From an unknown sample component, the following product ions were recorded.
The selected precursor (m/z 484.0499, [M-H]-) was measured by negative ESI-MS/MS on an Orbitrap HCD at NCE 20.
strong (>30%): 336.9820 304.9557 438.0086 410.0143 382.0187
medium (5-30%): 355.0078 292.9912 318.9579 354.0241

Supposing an [M-H]- ion, M works out to 484.0499 + 1.0073 = 485.0572 Da.
Allowing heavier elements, C22H20BrN3O5 fits at -3.0 ppm (RDBE 14).
The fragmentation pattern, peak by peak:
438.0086 C20H13BrN3O4-, loss of ethanol (C2H6O)
410.0143 C19H13BrN3O3-, loss of C3H6O2
382.0187 C18H13BrN3O2-, loss of C4H6O3
336.9820 C13H10BrN2O4-, loss of C9H9NO
318.9579 C12H6BrN3O3-, loss of C10H13O2
304.9557 C12H6BrN2O3-, loss of C10H13NO2
292.9912 C12H10BrN2O2-, loss of C10H9NO3
Cleavage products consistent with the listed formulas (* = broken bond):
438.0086 *C(=O)c1nn(-c2cccc(Br)c2)c(=O)cc1OCC(=O)NCc1ccccc1
410.0143 *c1nn(-c2cccc(Br)c2)c(=O)cc1OCC(=O)NCc1ccccc1
336.9820 *Oc1cc(=O)n(-c2cccc(Br)c2)nc1C(=O)OCC
318.9579 *NC(=O)COc1cc(=O)n(-c2cccc(Br)c2)nc1*
Record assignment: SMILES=CCOC(=O)c1nn(-c2cccc(Br)c2)c(=O)cc1OCC(=O)NCc1ccccc1; formula=C22H20BrN3O5
